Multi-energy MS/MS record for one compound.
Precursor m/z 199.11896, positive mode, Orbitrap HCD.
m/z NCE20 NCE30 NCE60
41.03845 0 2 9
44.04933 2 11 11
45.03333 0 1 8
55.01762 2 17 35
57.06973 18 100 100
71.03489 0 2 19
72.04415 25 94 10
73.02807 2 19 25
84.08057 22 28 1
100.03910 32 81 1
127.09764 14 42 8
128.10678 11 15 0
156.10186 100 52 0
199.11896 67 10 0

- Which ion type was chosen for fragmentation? [M+H]+
- Formula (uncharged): C8H14N4O2
- 2D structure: CC(C(=O)O)n1nnnc1C(C)(C)C
